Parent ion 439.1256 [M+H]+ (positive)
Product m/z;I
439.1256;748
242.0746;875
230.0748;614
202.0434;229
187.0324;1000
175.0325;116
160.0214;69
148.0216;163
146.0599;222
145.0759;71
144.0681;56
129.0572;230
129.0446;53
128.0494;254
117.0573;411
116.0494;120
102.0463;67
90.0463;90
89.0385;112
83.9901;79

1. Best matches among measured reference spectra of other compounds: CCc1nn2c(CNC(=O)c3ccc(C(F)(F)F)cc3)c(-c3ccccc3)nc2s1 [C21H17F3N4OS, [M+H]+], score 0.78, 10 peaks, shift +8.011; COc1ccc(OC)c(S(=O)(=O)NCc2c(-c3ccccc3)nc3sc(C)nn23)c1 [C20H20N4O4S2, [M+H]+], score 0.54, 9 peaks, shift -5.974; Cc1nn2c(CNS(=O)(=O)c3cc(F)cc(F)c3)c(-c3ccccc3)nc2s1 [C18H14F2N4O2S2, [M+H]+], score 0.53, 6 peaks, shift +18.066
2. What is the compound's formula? C22H22N4O2S2
3. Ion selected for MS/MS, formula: C22H23N4O2S2+
4. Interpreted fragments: 242.0746 C13H12N3S+, 230.0748 C12H12N3S+, 202.0434 C10H8N3S+
5. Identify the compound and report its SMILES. CCc1nn2c(CNS(=O)(=O)c3ccc4c(c3)CCC4)c(-c3ccccc3)nc2s1
6. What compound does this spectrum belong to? N-({2-ETHYL-6-PHENYLIMIDAZO[2,1-B][1,3,4]THIADIAZOL-5-YL}METHYL)-2,3-DIHYDRO-1H-INDENE-5-SULFONAMIDE
7. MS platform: Orbitrap ID-X, MSn scans merged into one pseudo-MS2
8. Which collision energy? NCE 20/40/45/60 merged
